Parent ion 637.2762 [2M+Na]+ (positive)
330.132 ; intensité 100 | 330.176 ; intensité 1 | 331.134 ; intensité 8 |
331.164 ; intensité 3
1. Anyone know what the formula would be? C16H21NO5
2. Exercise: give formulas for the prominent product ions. 330.132 C16H21NNaO5+
3. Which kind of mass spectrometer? Bruker timsTOF Pro 2
4. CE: 20 eV
5. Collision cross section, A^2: 230.1
